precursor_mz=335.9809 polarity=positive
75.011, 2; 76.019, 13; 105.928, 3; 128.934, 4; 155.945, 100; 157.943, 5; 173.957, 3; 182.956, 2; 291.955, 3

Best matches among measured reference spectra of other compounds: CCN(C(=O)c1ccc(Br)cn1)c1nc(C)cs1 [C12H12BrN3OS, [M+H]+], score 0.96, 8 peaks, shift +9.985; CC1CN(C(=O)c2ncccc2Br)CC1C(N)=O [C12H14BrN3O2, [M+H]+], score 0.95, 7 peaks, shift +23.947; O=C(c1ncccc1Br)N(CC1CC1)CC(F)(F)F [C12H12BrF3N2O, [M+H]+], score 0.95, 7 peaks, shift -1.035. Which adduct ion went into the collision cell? [M+H]+. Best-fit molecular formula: C13H10BrN3OS. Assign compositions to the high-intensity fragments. 155.945 C5H3BrN+; 76.019 C5H2N+. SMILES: CCc1cc(C#N)c(NC(=O)c2ccc(Br)cn2)s1. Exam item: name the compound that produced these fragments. 5-bromo-N-(3-cyano-5-ethylthiophen-2-yl)pyridine-2-carboxamide. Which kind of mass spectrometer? Bruker timsTOF Pro 2. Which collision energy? 60 eV. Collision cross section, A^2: 170.4.
